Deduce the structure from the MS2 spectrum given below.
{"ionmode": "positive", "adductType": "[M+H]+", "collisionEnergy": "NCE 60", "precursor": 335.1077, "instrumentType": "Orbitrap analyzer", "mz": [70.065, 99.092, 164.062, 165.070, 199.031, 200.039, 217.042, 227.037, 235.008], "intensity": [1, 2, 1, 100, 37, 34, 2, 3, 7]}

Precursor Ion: C18H21Cl2N2+
Formula: C18H20Cl2N2
Rdbe: 9
Smiles: CN1CCN(C(c2cccc(Cl)c2)c2ccccc2Cl)CC1
